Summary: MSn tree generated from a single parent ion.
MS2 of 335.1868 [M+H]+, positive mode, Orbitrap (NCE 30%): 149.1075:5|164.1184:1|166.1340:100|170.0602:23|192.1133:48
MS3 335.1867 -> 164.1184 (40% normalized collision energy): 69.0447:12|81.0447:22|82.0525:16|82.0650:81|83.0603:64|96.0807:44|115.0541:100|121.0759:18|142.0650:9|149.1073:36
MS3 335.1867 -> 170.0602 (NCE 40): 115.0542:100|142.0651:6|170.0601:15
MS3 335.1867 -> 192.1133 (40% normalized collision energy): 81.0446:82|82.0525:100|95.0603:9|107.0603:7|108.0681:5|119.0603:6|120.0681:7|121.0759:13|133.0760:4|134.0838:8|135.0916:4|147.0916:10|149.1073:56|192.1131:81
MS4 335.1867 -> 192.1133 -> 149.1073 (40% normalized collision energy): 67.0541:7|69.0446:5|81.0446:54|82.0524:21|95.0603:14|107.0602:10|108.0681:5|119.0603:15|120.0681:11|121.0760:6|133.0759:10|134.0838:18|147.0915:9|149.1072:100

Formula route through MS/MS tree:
C20H23N4O+ -(C11H9NO)-> C9H14N3+
C20H23N4O+ -(C9H15N3)-> C11H8NO+
C20H23N4O+ -(C10H9N)-> C10H14N3O+ -(CHNO)-> C9H13N2+
What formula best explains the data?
C20H22N4O
Canonical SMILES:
O=C(c1ccc(-c2ccccc2)[nH]1)N1CCC(Cc2ncc[nH]2)CC1
